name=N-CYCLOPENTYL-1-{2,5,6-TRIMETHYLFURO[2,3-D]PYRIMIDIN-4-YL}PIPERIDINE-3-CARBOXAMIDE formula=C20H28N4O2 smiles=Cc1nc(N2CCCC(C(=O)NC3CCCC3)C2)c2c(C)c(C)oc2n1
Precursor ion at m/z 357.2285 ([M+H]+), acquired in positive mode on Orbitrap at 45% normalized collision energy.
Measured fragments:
strong (>30%): 244.1443 [C14H18N3O+] 271.1554 [C15H19N4O+] 272.1393 [C15H18N3O2+] 357.2286 [C20H29N4O2+]
medium (5-30%): 94.0647 [C6H8N+] 112.0753 [C6H10NO+] 178.0969 [C9H12N3O+] 179.0812 180.1381 [C11H18NO+] 254.1284 [C15H16N3O+]
weak (<5%): 67.0538 [C5H7+] 216.1131 [C12H14N3O+]
